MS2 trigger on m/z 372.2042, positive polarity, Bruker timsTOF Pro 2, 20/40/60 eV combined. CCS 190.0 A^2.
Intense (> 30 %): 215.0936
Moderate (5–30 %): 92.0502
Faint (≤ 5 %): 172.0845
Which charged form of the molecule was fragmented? [M+H]+
What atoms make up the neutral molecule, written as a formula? C19H25N5O3
Which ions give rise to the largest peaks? 215.0936 C11H11N4O+, 92.0502 C6H6N+
Deduced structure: Cc1ccnc(-n2nc(C)cc2NC(=O)N2CCOC3(CCCOC3)C2)c1
